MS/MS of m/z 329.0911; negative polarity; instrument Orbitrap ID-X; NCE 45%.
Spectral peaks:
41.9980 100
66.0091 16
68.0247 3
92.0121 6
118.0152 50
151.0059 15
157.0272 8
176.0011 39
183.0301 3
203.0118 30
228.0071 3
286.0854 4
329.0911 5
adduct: [M-H]-
formula: C15H15ClN6O
groups: aniline nitrogen; benzene ring; piperidine; aryl chloride
smiles: Clc1cccc(Nc2nc3nonc3nc2N2CCCCC2)c1
